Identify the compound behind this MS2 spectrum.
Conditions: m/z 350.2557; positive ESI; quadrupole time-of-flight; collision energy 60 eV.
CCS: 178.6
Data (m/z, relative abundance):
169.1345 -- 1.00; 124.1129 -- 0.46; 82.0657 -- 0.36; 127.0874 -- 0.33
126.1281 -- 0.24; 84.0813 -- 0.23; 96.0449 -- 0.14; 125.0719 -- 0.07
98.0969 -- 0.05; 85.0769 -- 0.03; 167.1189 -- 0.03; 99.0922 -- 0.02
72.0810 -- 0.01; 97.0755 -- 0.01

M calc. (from [M+H]+): 350.2557 - 1.0073 = 349.2484 Da
For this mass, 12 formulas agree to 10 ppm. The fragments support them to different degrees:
C15H32FN5O3 -1.4 ppm, 95%
C18H31N5O2 +1.9 ppm, 100%
C16H36N3O3P -2.9 ppm, 95%
C15H35N5O2S -7.8 ppm, 92%
Scoring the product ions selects C18H31N5O2 (mass error +1.9 ppm, RDBE 6).
Working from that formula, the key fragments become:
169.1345 C9H17N2O+, loss of C9H15N3O
127.0874 C6H11N2O+, loss of C12H21N3O
126.1281 C8H16N+, loss of C10H16N4O2
125.0719 C6H9N2O+, loss of C12H23N3O
124.1129 C8H14N+, loss of C10H18N4O2
98.0969 C6H12N+, loss of C12H20N4O2
96.0449 C5H6NO+, loss of C13H26N4O
84.0813 C5H10N+, loss of C13H22N4O2
82.0657 C5H8N+, loss of C13H24N4O2
Bond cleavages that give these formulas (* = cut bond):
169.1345 *C(=O)NCC1CCN(CCC)C1
126.1281 *CC1CCN(CCC)C1
124.1129 *CC1CCN(CCC)C1
96.0449 *Cc1cc(C)no1
Conclusion: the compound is C1CN(Cc2cc(C)no2)CCN1C(=O)NCC1CCN(CCC)C1, formula C18H31N5O2.
